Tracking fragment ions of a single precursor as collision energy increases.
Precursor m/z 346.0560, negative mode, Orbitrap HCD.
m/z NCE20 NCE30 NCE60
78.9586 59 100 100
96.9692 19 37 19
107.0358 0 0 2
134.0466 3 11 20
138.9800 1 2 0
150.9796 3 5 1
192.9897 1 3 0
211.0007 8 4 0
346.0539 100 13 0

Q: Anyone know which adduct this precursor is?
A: [M-H]-
Q: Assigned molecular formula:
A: C10H14N5O7P
Q: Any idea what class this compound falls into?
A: Purine ribonucleotides
Q: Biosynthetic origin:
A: Carbohydrates; Nucleosides
Q: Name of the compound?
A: 5'-adenylic acid
Q: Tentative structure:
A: Nc1ncnc2c1ncn2C1OC(COP(=O)(O)O)C(O)C1O
Q: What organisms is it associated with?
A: Homo sapiens, Caenorhabditis elegans, Phaseolus vulgaris, among others
